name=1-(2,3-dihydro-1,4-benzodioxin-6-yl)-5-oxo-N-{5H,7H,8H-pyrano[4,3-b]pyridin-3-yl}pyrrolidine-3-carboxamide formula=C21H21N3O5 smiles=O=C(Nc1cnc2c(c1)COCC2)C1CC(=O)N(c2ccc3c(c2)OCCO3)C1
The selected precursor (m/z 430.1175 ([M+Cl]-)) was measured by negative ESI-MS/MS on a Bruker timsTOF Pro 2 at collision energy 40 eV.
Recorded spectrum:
203.082 : 19
231.078 : 100
Collision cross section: 279.9
